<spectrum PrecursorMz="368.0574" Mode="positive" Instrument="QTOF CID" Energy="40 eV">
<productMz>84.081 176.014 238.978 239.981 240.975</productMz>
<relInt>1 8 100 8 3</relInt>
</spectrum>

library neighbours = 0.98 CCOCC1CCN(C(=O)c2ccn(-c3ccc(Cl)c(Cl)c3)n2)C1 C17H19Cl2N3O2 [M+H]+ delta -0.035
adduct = [M+H]+
neutral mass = 367.0490
formula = C16H15Cl2N3O3
fragments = 238.978 C10H5Cl2N2O+
name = 1-[1-(3,4-dichlorophenyl)-1H-pyrazole-3-carbonyl]-3-methylpyrrolidine-3-carboxylic acid
smiles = CC1(C(=O)O)CCN(C(=O)c2ccn(-c3ccc(Cl)c(Cl)c3)n2)C1
